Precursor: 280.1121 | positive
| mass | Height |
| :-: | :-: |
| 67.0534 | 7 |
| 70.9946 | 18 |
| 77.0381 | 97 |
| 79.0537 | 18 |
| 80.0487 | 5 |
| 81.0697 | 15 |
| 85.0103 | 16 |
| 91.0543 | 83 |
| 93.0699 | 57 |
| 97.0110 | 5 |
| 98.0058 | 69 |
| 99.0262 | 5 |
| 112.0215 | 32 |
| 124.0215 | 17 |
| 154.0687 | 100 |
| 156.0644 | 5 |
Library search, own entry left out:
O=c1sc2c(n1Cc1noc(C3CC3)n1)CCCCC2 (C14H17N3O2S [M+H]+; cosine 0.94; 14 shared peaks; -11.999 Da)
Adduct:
[M+H]+
Mass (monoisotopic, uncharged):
279.1041
Identify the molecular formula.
C13H17N3O2S
Molecular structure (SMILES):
CCc1nc(Cn2c3c(sc2=O)CCCCC3)no1
Identified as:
3-[(5-ethyl-1,2,4-oxadiazol-3-yl)methyl]-2H,3H,4H,5H,6H,7H,8H-cyclohepta[d][1,3]thiazol-2-one
MS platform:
Bruker timsTOF Pro 2
Energy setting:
60 eV
Collision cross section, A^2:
161.0
